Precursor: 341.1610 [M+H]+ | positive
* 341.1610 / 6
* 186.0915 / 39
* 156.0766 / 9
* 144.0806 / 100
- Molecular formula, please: C18H20N4O3
- What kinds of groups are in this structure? amide; imide; urea; benzene ring; indole; piperazine
- SMILES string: Cc1ccc2[nH]cc(CCC(=O)N3CCN4C(=O)NC(=O)C4C3)c2c1
- Which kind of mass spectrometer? Orbitrap ID-X
- Which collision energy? 20% (normalized)
